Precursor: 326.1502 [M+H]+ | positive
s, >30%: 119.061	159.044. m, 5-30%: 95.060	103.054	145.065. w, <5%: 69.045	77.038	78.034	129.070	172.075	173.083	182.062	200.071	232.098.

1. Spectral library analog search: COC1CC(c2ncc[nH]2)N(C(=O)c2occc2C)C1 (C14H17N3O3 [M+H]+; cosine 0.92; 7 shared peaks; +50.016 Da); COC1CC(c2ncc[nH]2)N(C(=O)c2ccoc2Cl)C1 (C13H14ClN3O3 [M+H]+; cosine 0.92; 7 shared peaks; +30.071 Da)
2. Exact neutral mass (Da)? 325.1426
3. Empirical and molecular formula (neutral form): C18H19N3O3
4. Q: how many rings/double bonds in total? 11
5. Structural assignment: COC1CC(c2ncc[nH]2)N(C(=O)c2cc3cccc(C)c3o2)C1
6. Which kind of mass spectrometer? Bruker timsTOF Pro 2
7. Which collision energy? 40 eV
8. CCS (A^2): 180.1
